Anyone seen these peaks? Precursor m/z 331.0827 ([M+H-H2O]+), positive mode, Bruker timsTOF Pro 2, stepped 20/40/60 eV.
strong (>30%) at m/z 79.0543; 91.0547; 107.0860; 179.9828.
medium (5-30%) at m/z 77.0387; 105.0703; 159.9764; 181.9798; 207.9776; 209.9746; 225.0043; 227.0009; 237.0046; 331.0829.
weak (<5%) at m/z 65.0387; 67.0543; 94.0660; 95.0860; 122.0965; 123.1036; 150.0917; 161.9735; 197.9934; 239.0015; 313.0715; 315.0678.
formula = C15H16ClF3N2O2
smiles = O=C(NCC1(C2(O)CCC2)CC1)c1ncc(C(F)(F)F)cc1Cl
